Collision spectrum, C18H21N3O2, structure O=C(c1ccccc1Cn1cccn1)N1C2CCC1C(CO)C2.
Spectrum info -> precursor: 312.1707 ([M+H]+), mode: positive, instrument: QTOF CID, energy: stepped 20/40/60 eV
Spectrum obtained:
77.039; 2 / 91.055; 3 / 103.055; 2 / 116.050; 7 / 117.057; 2 / 130.066; 7 / 134.061; 17 / 140.050; 2 / 157.076; 6 / 158.061; 4 / 185.072; 100 / 244.134; 10 / 312.172; 2
Ion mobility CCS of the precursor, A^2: 170.5
